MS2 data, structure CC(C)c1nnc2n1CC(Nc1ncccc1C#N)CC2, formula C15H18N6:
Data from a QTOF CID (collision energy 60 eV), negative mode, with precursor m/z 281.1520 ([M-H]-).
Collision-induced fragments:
156.0565 | 2 = C9H6N3-; 122.0738 | 19 = C6H8N3-; 120.0552 | 7 = C6H6N3-; 118.0412 | 65 = C6H4N3-; 117.0476 | 5 = C7H5N2-; 116.0242 | 35 = C6H2N3-; 108.0569 | 100 = C5H6N3-
